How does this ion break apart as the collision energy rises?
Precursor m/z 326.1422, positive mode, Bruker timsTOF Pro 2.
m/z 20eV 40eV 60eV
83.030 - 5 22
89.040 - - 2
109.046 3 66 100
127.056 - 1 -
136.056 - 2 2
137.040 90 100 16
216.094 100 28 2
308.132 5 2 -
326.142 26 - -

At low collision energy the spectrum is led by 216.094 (C12H11FN3+); at high energy, 109.046 (C7H6F+) takes over.
Note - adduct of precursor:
[M+H]+
What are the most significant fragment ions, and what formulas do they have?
216.094 C12H11FN3+; 137.040 C8H6FO+; 109.046 C7H6F+
Give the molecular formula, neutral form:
C17H16FN5O
Candidate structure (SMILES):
Cc1cc(F)cc(C(=O)Nc2cc(C)nn2-c2ccc(C)nn2)c1
